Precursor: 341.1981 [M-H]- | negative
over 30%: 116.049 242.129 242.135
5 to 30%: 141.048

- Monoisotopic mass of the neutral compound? 342.2056
- Assigned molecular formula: C19H26N4O2
- Functional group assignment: amide; nitrile; urea; benzene ring; piperidine
- Proposed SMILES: CC(C)(C)NC(=O)N1CCC(NC(=O)c2cccc(CC#N)c2)CC1
- Common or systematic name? N-tert-butyl-4-[3-(cyanomethyl)benzamido]piperidine-1-carboxamide
- Instrument: Bruker timsTOF Pro 2
- Which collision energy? 40 eV
- Collision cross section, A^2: 199.6
